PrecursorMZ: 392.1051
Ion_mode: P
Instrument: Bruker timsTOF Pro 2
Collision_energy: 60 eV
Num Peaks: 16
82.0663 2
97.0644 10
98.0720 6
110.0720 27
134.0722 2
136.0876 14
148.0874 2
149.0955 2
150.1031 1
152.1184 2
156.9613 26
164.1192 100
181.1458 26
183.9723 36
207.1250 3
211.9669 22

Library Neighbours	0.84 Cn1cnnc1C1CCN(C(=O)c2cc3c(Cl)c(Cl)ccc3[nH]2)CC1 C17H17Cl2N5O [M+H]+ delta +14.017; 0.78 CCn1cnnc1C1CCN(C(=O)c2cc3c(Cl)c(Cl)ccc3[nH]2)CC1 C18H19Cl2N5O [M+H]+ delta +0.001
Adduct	[M+H]+
Neutral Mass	391.0967
Formula	C18H19Cl2N5O
Fragments	211.9669 C9H4Cl2NO+; 183.9723 C8H4Cl2N+; 181.1458 C9H17N4+; 136.0876 C7H10N3+; 110.0720 C5H8N3+
Groups	amide; benzene ring; indole; piperidine; aryl chloride
Smiles	C1CC(Cc2nncn2C)CCN1C(=O)c1[nH]c2ccc(Cl)cc2c1Cl
